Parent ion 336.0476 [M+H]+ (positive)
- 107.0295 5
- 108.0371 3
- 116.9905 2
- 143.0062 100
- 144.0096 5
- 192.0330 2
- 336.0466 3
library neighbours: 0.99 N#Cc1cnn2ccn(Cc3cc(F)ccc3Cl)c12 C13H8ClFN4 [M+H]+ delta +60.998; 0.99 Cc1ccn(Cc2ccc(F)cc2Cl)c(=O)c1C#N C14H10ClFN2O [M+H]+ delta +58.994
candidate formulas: C13H13Cl2F2N3O (-0.2 ppm), C10H16ClF2NO5S (-0.8 ppm), C13H15ClFNO4S (+2.7 ppm); 95 CHNOPSFCl formulas within 10 ppm
formula: C13H15ClFNO4S
fragments: 143.0062 C7H5ClF+; 108.0371 C7H5F+; 107.0295 C7H4F+
groups: ester, sulfone, tertiary amine, benzene ring, aryl fluoride, aryl chloride
name: (2-chloro-6-fluorophenyl)methyl 2-(1,1-dioxo-1lambda6-thiomorpholin-4-yl)acetate
smiles: N1(CC(=O)OCc2c(F)cccc2Cl)CCS(=O)(=O)CC1
instrument: Bruker timsTOF Pro 2
collision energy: 20/40/60 eV combined
ccs: 178.8
